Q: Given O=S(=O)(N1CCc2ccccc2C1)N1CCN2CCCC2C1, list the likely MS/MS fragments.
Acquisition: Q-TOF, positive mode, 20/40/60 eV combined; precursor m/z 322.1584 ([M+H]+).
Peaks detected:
mz;I;assignment
68.050;22;C4H6N+
81.057;33;C5H7N+
82.065;76;C5H8N+
84.081;180;C5H10N+
94.066;36;C6H8N+
95.063;24;
96.081;98;C6H10N+
97.076;64;C5H9N2+
123.092;164;C7H11N2+
125.108;393;C7H13N2+
189.070;999;
191.067;56;
322.159;330;C16H24N3O2S+
Ion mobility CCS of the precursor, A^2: 173.8
